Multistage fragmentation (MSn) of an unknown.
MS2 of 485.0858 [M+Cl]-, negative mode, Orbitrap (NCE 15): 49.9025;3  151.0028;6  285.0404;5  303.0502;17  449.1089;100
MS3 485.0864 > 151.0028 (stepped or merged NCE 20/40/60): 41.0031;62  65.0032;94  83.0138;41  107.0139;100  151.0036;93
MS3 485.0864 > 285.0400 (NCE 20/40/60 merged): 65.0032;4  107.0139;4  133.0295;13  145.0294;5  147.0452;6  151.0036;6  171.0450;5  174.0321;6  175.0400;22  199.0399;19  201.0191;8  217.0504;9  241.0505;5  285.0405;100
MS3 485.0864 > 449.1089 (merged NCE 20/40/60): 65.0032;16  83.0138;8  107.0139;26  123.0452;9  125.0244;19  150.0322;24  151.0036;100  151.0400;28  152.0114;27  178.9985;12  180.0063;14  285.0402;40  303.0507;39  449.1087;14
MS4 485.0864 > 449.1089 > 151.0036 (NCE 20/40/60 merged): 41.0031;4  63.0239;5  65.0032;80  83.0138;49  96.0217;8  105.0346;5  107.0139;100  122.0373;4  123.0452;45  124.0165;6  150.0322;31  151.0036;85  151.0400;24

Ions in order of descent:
C21H22ClO11- -(C14H19ClO7)-> C7H3O4-
C21H22ClO11- -(C6H13ClO5)-> C15H9O6-
C21H22ClO11- -(ClH)-> C21H21O11- -(C14H18O7)-> C7H3O4-
1. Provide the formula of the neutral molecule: C21H22O11
2. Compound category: Phenylpropanoids and polyketides > Flavonoids > Flavonoid glycosides
3. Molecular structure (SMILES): c1(O)cc(O)c2c(c1)OC(c1ccc(O)c(O)c1)C(OC1OC(C)C(O)C(O)C1O)C2=O
